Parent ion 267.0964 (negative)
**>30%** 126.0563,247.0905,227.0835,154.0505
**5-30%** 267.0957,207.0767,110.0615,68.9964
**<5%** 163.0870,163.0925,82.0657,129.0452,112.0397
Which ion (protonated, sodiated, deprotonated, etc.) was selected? [M-H]-. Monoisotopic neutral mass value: 268.1035. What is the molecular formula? C10H15F3N2O3. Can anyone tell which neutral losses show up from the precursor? FH (hydrogen fluoride) to 247.0905. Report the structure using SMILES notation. CN(CC(F)(F)F)C(=O)CN1CCCC1C(=O)O. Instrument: Bruker timsTOF Pro 2. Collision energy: stepped 20/40/60 eV. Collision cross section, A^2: 154.1.
